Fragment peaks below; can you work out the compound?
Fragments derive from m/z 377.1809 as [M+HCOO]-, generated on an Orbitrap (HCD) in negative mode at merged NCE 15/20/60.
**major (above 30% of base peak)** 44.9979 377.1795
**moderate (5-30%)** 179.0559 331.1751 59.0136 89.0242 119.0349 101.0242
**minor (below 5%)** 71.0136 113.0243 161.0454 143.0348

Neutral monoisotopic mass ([M+HCOO]-): 377.1809 - 44.9982 = 332.1827 Da
Entry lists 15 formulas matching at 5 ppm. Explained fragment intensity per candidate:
C15H23F3N4O +0.9 ppm, 94%
C13H20N10O +1.6 ppm, 94%
C10H21FN10O2 -1.8 ppm, 100%
C16H28O7 -2.4 ppm, 100%
C12H24F4N4O2 -2.5 ppm, 96%
Rather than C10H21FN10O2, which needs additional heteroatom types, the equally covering C16H28O7 is selected (-2.4 ppm, RDBE 3).
How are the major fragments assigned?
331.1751 C16H27O7-, loss of formic acid from the adduct (CH2O2)
179.0559 C6H11O6-, loss of C11H18O3
119.0349 C4H7O4-, loss of C13H22O5
113.0243 C5H5O3-, loss of C12H24O6; hexuronic-acid or hexose ring fragment
101.0242 C4H5O3-, loss of C13H24O6
89.0242 C3H5O3-, loss of C14H24O6
71.0136 C3H3O2-, loss of C14H26O7
59.0136 C2H3O2-, loss of C15H26O7; acetate or sugar cross-ring ion
44.9979 CHO2-, loss of C16H28O7
Classification: Lipids and lipid-like molecules > Prenol lipids > Terpene glycosides
Conclusion: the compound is CC(C)C1=CCC(C)(O)C(OC2OC(CO)C(O)C(O)C2O)C1, formula C16H28O7.
